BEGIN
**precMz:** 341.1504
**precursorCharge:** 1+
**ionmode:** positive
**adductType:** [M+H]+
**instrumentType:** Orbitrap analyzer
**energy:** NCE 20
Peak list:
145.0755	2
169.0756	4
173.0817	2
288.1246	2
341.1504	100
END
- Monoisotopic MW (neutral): 340.1436
- Chemical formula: C20H16N6
- What's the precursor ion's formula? C20H17N6+
- Deduced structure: c1ccc(-c2ccnc3nc(CCc4c[nH]c5ccccc45)nn23)nc1
- Compound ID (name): 2-[2-(1H-indol-3-yl)ethyl]-7-(pyridin-2-yl)[1,2,4]triazolo[1,5-a]pyrimidine
